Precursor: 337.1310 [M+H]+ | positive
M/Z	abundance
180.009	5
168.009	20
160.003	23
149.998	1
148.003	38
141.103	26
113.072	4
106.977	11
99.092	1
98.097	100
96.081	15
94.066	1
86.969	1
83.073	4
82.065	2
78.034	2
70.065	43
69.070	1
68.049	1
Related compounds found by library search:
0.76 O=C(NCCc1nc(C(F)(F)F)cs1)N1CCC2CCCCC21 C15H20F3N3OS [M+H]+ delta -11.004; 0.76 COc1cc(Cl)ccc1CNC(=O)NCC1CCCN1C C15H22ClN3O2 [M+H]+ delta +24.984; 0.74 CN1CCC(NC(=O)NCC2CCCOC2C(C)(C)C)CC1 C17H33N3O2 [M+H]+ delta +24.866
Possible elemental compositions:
C16H21N2O4P (-0.5 ppm), C13H19F3N4OS (+1.7 ppm), C10H20F4N4O2S (-1.7 ppm), C17H21ClF4 (-9.1 ppm); 65 CHNOPSFCl formulas within 10 ppm
Identify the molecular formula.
C13H19F3N4OS
What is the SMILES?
FC(F)(F)c1csc(CCNC(=O)NC2CCN(C)CC2)n1
Instrument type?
Bruker timsTOF Pro 2
Energy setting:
60 eV
Collision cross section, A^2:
170.1
